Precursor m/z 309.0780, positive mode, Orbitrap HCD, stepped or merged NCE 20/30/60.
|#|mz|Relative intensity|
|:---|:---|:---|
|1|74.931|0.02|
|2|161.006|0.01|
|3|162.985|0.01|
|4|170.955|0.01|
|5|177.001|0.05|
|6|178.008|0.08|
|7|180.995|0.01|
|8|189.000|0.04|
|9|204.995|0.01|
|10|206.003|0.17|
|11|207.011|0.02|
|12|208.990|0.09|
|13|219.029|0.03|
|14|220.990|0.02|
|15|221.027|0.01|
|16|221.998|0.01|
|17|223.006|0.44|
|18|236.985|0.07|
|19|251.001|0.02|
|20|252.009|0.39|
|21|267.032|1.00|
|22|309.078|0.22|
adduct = [M+H]+
neutral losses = C3H6 (propene) to 267.032
formula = C15H16O5S
class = Organoheterocyclic compounds / Isothiochromenes
smiles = COc1ccc2cc(C(=O)OC(C)C)sc(=O)c2c1OC
